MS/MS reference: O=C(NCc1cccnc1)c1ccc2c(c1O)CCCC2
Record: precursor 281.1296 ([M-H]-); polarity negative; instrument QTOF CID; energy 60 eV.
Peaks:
mz=78.0362 int=11 C5H4N- / mz=103.0305 int=2 / mz=119.0507 int=100 C8H7O- / mz=131.0504 int=7 C9H7O- / mz=143.0501 int=13 C10H7O- / mz=144.0457 int=16 C9H6NO- / mz=145.0662 int=23 C10H9O- / mz=147.0819 int=60 C10H11O- / mz=172.0769 int=24 C11H10NO- / mz=207.0950 int=3 C14H11N2-
mz=235.0867 int=3 C15H11N2O- / mz=261.1055 int=3
Collision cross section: 173.0
